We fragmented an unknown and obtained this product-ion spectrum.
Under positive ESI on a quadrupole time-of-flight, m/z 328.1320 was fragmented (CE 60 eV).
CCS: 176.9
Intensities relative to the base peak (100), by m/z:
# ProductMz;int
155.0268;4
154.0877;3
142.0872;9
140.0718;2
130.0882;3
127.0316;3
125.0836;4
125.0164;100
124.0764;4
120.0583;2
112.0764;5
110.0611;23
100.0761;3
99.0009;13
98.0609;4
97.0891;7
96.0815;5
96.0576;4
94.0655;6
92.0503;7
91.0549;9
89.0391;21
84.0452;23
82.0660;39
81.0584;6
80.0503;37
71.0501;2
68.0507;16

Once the [M+H]+ adduct is accounted for, M = 328.1320 - 1.0073 = 327.1247 Da.
Of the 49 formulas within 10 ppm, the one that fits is C16H22ClNO4 (+3.0 ppm, RDBE 6).
Assign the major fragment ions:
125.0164 C7H6Cl+, loss of C9H17NO4; chlorobenzyl
110.0611 C6H8NO+, loss of C10H15ClO3
84.0452 C4H6NO+, loss of C12H17ClO3
82.0660 C5H8N+, loss of C11H15ClO4
80.0503 C5H6N+, loss of C11H17ClO4
Fragment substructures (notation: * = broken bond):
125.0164 *c1ccc(Cl)cc1C
Confirmed: C(OC)C1CC(OC)CN1C(=O)COc1ccc(Cl)cc1C (C16H22ClNO4).
